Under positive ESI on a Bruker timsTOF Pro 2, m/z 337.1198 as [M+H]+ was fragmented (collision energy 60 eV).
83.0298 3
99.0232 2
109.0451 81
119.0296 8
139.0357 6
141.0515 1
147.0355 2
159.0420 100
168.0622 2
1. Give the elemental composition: C14H19F3N2O2S
2. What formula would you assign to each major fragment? 159.0420 C8H6F3+, 119.0296 C8H4F+, 109.0451 C7H6F+
3. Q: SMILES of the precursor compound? CCNS(=O)(=O)C1CCN(Cc2ccccc2C(F)(F)F)C1
